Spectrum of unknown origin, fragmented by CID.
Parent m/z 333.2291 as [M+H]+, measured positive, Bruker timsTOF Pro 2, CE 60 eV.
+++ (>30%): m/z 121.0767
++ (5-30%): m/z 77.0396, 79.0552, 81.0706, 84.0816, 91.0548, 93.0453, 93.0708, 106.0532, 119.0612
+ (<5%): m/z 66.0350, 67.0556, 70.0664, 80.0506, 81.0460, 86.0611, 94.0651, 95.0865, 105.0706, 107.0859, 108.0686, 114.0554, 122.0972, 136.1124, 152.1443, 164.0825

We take [M+H]+, so the intact neutral weighs 333.2291 - 1.0073 = 332.2218 Da.
Taking C18H28N4O2 from the 16 candidates at 10 ppm (+1.8 ppm error, RDBE 7).
Key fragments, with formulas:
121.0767 C7H9N2+, loss of C11H20N2O2
106.0532 C6H6N2+, loss of C12H23N2O2
93.0453 C5H5N2+, loss of C13H24N2O2
91.0548 C7H7+, loss of C11H22N4O2
81.0706 C6H9+, loss of C12H20N4O2
79.0552 C6H7+, loss of C12H22N4O2
77.0396 C6H5+, loss of C12H24N4O2
Which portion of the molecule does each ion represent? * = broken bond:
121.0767 *CCc1nccnc1C
106.0532 *Cc1nccnc1C
93.0453 *c1nccnc1C
81.0706 *C(*)C1CCCC1
Pretty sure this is c1cnc(C)c(CCNC(=O)N2CCC(O)C(C3CCCC3)C2)n1 - formula checks out as C18H28N4O2.
